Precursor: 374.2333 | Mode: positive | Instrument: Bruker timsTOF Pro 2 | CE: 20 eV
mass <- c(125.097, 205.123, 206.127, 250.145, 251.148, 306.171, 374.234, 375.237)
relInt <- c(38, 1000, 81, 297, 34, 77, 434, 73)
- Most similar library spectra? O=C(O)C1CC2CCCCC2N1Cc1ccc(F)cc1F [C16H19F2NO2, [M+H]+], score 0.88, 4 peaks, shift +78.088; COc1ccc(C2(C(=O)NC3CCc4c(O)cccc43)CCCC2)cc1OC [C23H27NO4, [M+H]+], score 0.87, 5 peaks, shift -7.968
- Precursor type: [M+H]+
- What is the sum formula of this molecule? C22H31NO4
- Which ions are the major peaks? 306.171 C17H24NO4+; 250.145 C14H20NO3+; 205.123 C13H17O2+; 125.097 C8H13O+
- Name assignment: 1-(3,4-dimethoxyphenyl)-N-{5-oxaspiro[3.5]nonan-8-yl}cyclopentane-1-carboxamide
- Any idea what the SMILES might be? COc1ccc(C2(C(=O)NC3CCOC4(CCC4)C3)CCCC2)cc1OC
